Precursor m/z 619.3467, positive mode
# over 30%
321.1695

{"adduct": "[2M+Na]+", "formula": "C17H22N4O", "instrument": "Bruker timsTOF Pro 2", "collision_energy": "stepped 20/40/60 eV", "ccs": "241.3"}
